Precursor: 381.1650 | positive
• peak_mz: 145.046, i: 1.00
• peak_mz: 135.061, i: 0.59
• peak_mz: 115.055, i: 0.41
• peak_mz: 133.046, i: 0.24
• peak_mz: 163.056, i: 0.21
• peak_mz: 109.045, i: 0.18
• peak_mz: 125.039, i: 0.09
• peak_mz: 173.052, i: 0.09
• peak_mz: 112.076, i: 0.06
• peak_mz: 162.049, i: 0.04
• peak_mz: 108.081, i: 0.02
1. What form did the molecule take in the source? [M+H]+
2. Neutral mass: 380.1570
3. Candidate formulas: C12H25N6O6P (+1.1 ppm), C13H24F4N2O6 (+1.8 ppm), C19H25FN2O3S (+1.9 ppm), C19H22F2N2O4 (+7.8 ppm), C16H27ClF2N4S (-9.4 ppm); 104 CHNOPSFCl formulas within 10 ppm
4. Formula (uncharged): C19H25FN2O3S
5. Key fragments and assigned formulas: 163.056 C10H8FO+, 145.046 C10H6F+, 135.061 C9H8F+, 133.046 C9H6F+, 109.045 C7H6F+
6. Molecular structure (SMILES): C12(CCS(=O)(=NC)CC1)CN(C(=O)C1CC1c1cccc(F)c1)CCO2
7. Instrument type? Bruker timsTOF Pro 2
8. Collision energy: 60 eV
9. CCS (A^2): 194.4
